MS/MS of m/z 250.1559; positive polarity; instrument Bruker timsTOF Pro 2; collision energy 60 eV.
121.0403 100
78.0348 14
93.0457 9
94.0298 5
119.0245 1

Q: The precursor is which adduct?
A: [M+H]+
Q: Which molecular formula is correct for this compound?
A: C13H19N3O2
Q: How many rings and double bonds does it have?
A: 6
Q: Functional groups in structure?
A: methoxy; urea; pyridine; piperidine
Q: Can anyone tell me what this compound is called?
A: 3-(methoxymethyl)-N-(pyridin-3-yl)piperidine-1-carboxamide
Q: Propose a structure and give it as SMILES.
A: COCC1CCCN(C(=O)Nc2cccnc2)C1
